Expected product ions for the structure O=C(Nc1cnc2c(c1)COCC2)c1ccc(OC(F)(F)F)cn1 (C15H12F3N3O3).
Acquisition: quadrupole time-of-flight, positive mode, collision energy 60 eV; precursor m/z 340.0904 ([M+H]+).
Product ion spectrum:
{"mzs": [78.035, 92.050, 95.037, 119.025, 119.062, 147.056, 162.017, 164.033, 177.067], "intensities": [2, 2, 3, 2, 3, 100, 3, 22, 23]}
CCS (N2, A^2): 177.3
